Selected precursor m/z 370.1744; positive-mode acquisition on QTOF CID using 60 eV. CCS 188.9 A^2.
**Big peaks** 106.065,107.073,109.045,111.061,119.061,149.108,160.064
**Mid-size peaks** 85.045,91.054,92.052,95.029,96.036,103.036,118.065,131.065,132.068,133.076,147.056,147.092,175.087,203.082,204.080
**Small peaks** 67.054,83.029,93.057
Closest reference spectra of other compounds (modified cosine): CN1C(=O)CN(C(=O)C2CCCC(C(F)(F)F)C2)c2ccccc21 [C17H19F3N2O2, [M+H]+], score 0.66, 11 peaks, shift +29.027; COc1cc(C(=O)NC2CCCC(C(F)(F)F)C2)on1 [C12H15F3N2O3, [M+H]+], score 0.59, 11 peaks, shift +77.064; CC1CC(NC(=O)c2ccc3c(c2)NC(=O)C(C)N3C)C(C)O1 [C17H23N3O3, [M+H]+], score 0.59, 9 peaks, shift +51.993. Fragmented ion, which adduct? [M+H]+. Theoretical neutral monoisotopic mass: 369.1664. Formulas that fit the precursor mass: C18H22F3N3O2 (+1.9 ppm), C14H29Cl2N5O2 (-7.3 ppm), C16H30ClFNO3P (+9.6 ppm); 68 CHNOPSFCl formulas within 10 ppm. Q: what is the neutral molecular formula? C18H22F3N3O2. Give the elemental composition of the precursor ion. C18H23F3N3O2+. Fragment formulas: 203.082 C11H11N2O2+, 133.076 C8H9N2+, 132.068 C8H8N2+, 119.061 C7H7N2+, 111.061 C7H8F+, 109.045 C7H6F+, 107.073 C7H9N+, 106.065 C7H8N+. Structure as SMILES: CC1C(=O)Nc2cc(C(=O)NC(C3CCCC3)C(F)(F)F)ccc2N1C.
